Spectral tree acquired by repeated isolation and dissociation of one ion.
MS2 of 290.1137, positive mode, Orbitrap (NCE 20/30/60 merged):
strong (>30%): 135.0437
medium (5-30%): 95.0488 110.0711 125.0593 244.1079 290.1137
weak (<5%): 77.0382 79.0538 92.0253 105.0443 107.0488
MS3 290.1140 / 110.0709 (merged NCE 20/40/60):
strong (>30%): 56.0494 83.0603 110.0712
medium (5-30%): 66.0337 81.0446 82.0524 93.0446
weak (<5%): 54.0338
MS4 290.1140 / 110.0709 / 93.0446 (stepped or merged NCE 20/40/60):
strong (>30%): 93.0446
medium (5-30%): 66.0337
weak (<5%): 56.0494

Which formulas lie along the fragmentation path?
C14H16N3O4+, minus C9H8O4 gives C5H8N3+, minus H3N gives C5H5N2+
What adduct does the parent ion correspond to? [M+H]+. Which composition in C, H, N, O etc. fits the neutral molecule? C14H15N3O4. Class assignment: Amino acids, peptides, and analogues. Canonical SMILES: COc1ccc(C(=O)NC(Cc2cnc[nH]2)C(=O)O)cc1.
